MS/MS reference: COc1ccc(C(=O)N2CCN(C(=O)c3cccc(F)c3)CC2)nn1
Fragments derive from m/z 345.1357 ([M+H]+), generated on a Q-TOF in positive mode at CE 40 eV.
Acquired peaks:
- low, <5%: 137.0352,166.0657 [C9H9FNO+]
- mid, 5-30%: 95.0296 [C6H4F+],109.0402 [C5H5N2O+]
- high, >30%: 123.0247 [C7H4FO+]
Collision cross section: 177.3
